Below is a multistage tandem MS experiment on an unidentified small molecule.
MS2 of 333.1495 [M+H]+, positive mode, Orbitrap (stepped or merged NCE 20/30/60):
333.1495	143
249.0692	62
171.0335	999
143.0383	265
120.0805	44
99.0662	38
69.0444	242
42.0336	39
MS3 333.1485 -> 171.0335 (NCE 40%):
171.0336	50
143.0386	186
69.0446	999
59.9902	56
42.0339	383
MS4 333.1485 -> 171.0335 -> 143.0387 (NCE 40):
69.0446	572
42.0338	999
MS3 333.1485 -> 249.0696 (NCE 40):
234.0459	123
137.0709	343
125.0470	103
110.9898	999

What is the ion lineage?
C15H21N6OS+ -(C10H14N2)-> C5H7N4OS+ -(CO)-> C4H7N4S+
Molecular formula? C15H20N6OS
SMILES: Cc1nnc(SCC(=O)N2CCN(c3ccccc3)CC2)n1N
